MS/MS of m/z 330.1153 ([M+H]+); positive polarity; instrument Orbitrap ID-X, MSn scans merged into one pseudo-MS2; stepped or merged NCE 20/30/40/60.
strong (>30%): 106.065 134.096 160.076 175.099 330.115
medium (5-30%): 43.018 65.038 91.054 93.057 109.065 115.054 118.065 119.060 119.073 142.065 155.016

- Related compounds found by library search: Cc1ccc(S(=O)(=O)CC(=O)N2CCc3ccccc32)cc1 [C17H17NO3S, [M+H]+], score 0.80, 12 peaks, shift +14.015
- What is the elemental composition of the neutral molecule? C18H19NO3S
- Notable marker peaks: 91.054 = benzyl/tropylium
- What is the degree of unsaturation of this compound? 10
- Compound: 2-methyl-1-{[(4-methylphenyl)sulfonyl]acetyl}indoline
- Candidate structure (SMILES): Cc1ccc(S(=O)(=O)CC(=O)N2c3ccccc3CC2C)cc1
